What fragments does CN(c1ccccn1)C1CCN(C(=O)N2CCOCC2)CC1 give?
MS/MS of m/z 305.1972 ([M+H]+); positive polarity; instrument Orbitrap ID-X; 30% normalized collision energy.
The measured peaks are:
110.060:100 218.129:67 197.128:66 114.055:57 305.197:41 143.082:15 109.076:12 121.076:10 67.054:6
